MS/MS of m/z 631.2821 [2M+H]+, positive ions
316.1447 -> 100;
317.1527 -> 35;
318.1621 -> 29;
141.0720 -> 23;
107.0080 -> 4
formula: C20H17N3O
fragments: 316.1447 C20H18N3O+
groups: benzene ring; pyridine; pyrimidine
smiles: CN(Cc1cccc2ccccc12)c1cc(=O)n2ccccc2n1
instrument: Bruker timsTOF Pro 2
collision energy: stepped 20/40/60 eV
ccs: 220.4
